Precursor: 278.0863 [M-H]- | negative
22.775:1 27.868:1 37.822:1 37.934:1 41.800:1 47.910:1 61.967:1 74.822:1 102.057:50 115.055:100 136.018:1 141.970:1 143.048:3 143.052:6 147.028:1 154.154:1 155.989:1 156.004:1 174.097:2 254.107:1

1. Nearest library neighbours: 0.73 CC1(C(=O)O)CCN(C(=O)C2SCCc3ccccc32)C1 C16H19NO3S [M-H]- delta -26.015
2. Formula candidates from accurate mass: C7H17N7OS2 (-0.1 ppm), C14H15ClFN3 (-1.0 ppm), C14H17NO3S (+2.4 ppm), C15H10FN5 (+5.6 ppm), C7H17F3N3O3P (-8.6 ppm); 24 CHNOPSFCl formulas within 10 ppm
3. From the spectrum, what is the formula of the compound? C14H17NO3S
4. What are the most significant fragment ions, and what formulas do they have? 115.055 C9H7-; 102.057 C4H8NO2-
5. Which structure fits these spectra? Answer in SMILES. S1CCc2ccccc2C1C(=O)NCCCC(=O)O
6. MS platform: Bruker timsTOF Pro 2
7. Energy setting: 60 eV
8. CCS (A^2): 242.8
